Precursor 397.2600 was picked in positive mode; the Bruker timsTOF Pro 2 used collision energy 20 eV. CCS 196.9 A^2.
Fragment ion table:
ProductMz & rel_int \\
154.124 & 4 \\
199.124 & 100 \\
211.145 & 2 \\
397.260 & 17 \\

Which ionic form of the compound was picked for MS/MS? [M+H]+
Candidate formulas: C23H32N4O2 (+0.5 ppm), C20H36N4O2S (-8.0 ppm), C18H30F2N8 (-8.6 ppm); 43 CHNOPSFCl formulas within 10 ppm
Suggest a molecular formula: C23H32N4O2
Major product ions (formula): 199.124 C13H15N2+; 154.124 C9H16NO+
Enter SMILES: Cc1nn(Cc2ccccc2)c(C)c1CNC(=O)C1COCCN1C1CCCC1
